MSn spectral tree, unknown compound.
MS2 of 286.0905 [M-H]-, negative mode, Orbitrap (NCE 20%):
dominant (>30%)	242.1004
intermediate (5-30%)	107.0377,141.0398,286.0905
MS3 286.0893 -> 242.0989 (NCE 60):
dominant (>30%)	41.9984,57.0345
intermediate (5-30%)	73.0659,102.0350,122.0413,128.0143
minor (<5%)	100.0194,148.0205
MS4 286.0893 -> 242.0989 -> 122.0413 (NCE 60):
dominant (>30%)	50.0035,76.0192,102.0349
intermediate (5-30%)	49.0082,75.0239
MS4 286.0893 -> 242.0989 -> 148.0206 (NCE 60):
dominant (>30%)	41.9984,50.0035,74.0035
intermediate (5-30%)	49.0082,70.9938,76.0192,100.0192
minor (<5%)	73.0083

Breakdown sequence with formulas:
C13H14F2NO4- -(CO2)-> C12H14F2NO2- -(C5H9FO2)-> C7H5FN-
C13H14F2NO4- -(CO2)-> C12H14F2NO2- -(C4H11FO)-> C8H3FNO-
Question: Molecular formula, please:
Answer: C13H15F2NO4
Question: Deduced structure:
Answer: C(C)(C)(C)OC(=O)Nc1ccc(C(F)(F)C(=O)O)cc1
